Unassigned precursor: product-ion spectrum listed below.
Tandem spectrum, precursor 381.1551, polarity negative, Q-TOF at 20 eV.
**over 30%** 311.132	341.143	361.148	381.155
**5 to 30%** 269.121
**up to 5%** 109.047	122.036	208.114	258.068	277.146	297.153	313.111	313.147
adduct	[M-H]-
formula	C18H21F3N4O2
groups	alcohol, urea, benzene ring, pyrrolidine, pyrazole, aryl fluoride
smiles	Cn1ncc(NC(=O)N2CCC(CO)(Cc3ccc(F)cc3)C2)c1C(F)F
